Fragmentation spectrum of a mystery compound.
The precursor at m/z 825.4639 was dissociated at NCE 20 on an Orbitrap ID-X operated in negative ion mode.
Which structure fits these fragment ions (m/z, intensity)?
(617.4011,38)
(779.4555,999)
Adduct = [M+HCOO]-
Neutral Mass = 780.4660
Precursor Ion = C43H69O15-
Fragments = 779.4555 C42H67O13-
Neutral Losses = CH2O2 (formic acid from the adduct) to 779.4555
Formula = C42H68O13
Rdbe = 9
Class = Prenol lipids / Terpene glycosides
Np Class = Terpenoids; Triterpenoids; Oleanane triterpenoids
Groups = alcohol; glycoside
Smiles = CC1OC(OC2CCC3(C)C(CCC4(C)C3C=CC35OCC6(CCC(C)(C)CC63)C(O)CC45C)C2(C)CO)C(O)C(OC2OC(CO)C(O)C(O)C2O)C1O
Main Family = Apiaceae
